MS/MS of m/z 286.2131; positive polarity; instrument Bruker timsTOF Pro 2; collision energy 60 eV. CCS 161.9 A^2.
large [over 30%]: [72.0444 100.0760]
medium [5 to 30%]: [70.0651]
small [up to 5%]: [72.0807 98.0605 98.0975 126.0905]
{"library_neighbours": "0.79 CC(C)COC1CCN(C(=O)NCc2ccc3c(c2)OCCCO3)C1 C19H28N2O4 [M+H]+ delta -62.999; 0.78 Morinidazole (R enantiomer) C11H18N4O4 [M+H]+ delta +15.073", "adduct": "[M+H]+", "neutral_mass": "285.2052", "formula": "C14H27N3O3", "fragments": "100.0760 C5H10NO+, 72.0444 C3H6NO+, 70.0651 C4H8N+", "rdbe": "3", "groups": "tertiary amine, urea, morpholine", "smiles": "CCN(CC)C(=O)N1CCOC(CN2CCOCC2)C1"}
